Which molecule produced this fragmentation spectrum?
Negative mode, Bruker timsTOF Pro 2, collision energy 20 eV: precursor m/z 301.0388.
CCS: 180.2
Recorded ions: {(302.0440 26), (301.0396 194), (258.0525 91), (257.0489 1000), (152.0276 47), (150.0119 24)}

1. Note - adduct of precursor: [M-H]-
2. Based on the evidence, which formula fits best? C15H11ClN2O3
3. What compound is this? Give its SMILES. O=C(O)c1ccc(C(=O)N2CCc3ccc(Cl)cc32)cn1
4. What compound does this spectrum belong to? 5-(6-chloro-2,3-dihydro-1H-indole-1-carbonyl)pyridine-2-carboxylic acid
